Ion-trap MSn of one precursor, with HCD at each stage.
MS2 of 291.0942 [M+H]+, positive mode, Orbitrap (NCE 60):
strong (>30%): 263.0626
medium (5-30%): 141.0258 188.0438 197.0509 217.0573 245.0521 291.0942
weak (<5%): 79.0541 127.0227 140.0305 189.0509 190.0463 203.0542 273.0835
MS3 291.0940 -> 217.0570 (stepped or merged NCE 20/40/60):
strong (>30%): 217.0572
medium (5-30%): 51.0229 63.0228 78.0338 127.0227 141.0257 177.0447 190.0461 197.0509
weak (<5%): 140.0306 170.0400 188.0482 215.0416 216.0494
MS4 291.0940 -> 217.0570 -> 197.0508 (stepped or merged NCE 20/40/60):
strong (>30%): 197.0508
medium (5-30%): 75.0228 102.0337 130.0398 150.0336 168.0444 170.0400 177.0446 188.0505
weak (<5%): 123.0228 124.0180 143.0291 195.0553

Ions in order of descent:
C15H13F2N2O2+ -(C3H6O2)-> C12H7F2N2+ -(FH)-> C12H6FN2+
1. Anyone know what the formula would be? C15H12F2N2O2
2. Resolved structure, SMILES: O=C(O)c1nn(-c2ccc(F)cc2F)c2c1C1CCC2C1
